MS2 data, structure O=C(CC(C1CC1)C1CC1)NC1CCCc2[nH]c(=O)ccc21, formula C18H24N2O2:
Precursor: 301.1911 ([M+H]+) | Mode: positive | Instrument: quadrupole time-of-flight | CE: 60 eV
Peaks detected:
strong (>30%): 103.0551 130.0658 148.0763
medium (5-30%): 77.0398 120.0818 128.0501 131.0498 133.0528 163.0874
weak (<5%): 93.0709 118.0657 146.0607
